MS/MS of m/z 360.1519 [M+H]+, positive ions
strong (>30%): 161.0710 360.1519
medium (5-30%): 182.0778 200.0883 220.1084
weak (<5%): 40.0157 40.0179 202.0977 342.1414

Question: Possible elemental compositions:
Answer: C19H19F2N3O2 (+0.3 ppm), C11H21ClF3N7O (-0.5 ppm), C12H19F2N9S (-1.7 ppm), C21H23ClFNO (-1.7 ppm), C14H19F6N3O (+3.9 ppm); 38 CHNOPSFCl formulas within 5 ppm
Question: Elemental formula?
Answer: C19H19F2N3O2
Question: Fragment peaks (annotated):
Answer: 342.1414 C19H18F2N3O+, 220.1084 C11H14N3O2+, 200.0883 C10H12F2NO+, 182.0778 C10H10F2N+, 161.0710 C9H9N2O+
Question: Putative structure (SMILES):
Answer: O=C(Nc1ccc2c(n1)CCC2)N1CC(O)CC1c1ccc(F)c(F)c1
Question: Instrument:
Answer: Orbitrap ID-X
Question: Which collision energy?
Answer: 20% (normalized)
